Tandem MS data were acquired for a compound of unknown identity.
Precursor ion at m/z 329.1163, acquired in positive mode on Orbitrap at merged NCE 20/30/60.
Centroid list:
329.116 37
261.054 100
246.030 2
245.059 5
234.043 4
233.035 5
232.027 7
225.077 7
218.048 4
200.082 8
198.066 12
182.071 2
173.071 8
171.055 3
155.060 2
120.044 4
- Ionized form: [M+H]+
- Top-ranked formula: C17H17ClN4O
- Give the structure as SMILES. CN1C(=O)c2ccccc2N(C2CCCC2)c2nc(Cl)ncc21
